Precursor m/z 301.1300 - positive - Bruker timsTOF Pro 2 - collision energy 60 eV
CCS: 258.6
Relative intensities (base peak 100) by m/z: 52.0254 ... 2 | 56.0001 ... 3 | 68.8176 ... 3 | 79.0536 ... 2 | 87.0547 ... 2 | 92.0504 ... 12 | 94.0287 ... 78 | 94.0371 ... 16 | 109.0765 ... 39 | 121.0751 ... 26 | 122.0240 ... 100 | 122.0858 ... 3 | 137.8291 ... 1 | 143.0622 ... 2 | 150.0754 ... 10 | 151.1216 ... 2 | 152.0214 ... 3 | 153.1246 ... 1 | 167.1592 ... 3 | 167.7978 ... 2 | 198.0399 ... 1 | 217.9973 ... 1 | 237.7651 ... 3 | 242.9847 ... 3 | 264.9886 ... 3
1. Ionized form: [M+H]+
2. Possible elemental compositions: C15H16N4O3 (+1.6 ppm), C15H19ClF2N2 (+7.5 ppm), C10H22F2N4S2 (-8.9 ppm); 37 CHNOPSFCl formulas within 10 ppm
3. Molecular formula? C15H16N4O3
4. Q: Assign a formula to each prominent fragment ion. 122.0240 C6H4NO2+, 109.0765 C6H9N2+, 94.0287 C5H4NO+, 92.0504 C6H6N+
5. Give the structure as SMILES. Cc1ccnc(NC(=O)CN(C)C(=O)c2ccc(O)nc2)c1
